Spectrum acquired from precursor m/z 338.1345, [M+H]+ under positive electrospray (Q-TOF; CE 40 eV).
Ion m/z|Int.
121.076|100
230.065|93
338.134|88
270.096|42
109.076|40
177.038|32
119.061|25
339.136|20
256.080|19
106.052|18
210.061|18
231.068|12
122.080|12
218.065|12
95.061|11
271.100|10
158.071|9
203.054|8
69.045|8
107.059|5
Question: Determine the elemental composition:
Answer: C14H14F3N7
Question: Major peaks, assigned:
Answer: 270.096 C11H11F3N5+; 230.065 C8H7F3N5+; 121.076 C7H9N2+
Question: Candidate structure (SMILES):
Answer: Cc1cc(N2CCC(c3ncc[nH]3)C2)n2nc(C(F)(F)F)nc2n1
